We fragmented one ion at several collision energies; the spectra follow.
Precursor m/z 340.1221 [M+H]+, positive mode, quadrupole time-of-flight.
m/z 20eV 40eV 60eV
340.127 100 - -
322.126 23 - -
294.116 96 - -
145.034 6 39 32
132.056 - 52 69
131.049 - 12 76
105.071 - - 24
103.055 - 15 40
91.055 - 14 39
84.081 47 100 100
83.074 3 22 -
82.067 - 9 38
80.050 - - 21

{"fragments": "294.116 C15H20NO3S+, 132.056 C9H8O+, 131.049 C9H7O+, 103.055 C8H7+, 91.055 C7H7+, 84.081 C5H10N+, 83.074 C5H9N+, 82.067 C5H8N+", "formula": "C16H21NO5S", "smiles": "CC1(C(=O)O)CCN(C(=O)C(Cc2ccccc2)S(C)(=O)=O)C1"}
